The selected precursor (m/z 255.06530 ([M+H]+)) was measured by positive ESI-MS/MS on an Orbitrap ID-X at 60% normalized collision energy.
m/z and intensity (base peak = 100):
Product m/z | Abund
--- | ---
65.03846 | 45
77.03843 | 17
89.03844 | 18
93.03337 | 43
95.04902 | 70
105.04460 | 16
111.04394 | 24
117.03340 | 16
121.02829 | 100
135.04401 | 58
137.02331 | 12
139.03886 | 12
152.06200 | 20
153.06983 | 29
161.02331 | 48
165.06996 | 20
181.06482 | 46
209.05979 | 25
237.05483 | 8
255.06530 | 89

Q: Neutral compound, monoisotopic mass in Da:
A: 254.0579
Q: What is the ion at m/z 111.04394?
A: C6H7O2+
Q: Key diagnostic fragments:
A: 77.03843 = phenyl
Q: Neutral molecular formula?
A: C15H10O4
Q: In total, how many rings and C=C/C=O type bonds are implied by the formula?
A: 11
Q: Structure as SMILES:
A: O=c1cc(-c2ccc(O)c(O)c2)oc2ccccc12
Q: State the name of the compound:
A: 3',4'-Dihydroxyflavone
